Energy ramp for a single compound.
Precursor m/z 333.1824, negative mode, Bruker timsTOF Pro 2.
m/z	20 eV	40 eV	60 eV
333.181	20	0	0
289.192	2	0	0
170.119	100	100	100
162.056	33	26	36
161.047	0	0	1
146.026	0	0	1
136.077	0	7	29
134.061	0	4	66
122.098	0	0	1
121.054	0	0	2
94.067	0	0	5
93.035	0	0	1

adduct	[M-H]-
formula	C18H26N2O4
smiles	Cc1cc(C)c(CC(=O)NC(C(=O)O)C2CCCCCC2)c(=O)[nH]1
